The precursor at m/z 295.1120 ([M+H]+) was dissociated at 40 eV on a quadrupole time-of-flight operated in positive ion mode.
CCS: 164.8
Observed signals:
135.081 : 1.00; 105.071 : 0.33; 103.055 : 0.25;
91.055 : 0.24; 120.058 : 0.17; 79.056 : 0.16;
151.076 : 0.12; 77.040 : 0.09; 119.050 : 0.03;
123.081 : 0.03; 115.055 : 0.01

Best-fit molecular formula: C14H18N2O3S
Proposed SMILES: COc1cc(C)c(S(=O)(=O)n2nc(C)cc2C)cc1C
